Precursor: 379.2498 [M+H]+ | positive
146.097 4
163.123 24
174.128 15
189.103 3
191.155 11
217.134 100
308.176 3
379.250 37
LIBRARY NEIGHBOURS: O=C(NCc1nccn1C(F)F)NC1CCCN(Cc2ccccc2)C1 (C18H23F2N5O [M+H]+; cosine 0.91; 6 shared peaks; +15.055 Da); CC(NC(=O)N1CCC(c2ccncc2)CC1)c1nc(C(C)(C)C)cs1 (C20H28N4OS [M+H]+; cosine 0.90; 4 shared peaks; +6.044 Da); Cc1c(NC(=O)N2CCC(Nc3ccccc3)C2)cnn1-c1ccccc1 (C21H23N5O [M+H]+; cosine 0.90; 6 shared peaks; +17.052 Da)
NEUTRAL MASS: 378.2420
CANDIDATE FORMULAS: C23H30N4O (+1.5 ppm), C15H31F5N4O (+1.9 ppm), C19H38O5S (-3.9 ppm), C18H36FN2O3P (-5.9 ppm); 29 CHNOPSFCl formulas within 10 ppm
FORMULA: C23H30N4O
FRAGMENTS: 308.176 C19H22N3O+; 217.134 C13H17N2O+; 191.155 C12H19N2+; 174.128 C12H16N+; 163.123 C10H15N2+; 146.097 C10H12N+
SMILES: O=C(NCC1NCCc2ccccc21)NC(CN1CCCC1)c1ccccc1
NAME: 1-[1-phenyl-2-(pyrrolidin-1-yl)ethyl]-3-[(1,2,3,4-tetrahydroisoquinolin-1-yl)methyl]urea
INSTRUMENT: Bruker timsTOF Pro 2
COLLISION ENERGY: 20 eV
CCS: 193.7
